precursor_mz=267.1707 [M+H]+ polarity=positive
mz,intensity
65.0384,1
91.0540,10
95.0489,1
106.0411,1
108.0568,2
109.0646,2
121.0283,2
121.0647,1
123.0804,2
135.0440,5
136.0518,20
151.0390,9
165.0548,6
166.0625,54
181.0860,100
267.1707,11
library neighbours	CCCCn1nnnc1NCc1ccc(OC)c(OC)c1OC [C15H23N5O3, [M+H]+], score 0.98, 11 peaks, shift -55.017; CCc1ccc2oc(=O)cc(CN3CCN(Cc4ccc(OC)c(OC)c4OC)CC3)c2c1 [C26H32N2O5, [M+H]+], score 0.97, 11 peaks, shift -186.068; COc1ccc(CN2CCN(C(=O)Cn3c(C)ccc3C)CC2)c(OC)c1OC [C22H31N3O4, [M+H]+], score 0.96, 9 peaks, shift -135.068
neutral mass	266.1630
formula	C14H22N2O3
fragments	181.0860 C10H13O3+; 166.0625 C9H10O3+; 136.0518 C8H8O2+
smiles	COc1ccc(CN2CCNCC2)c(OC)c1OC
name	Trimetazidine
instrument	Orbitrap ID-X
collision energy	stepped or merged NCE 15/20/60
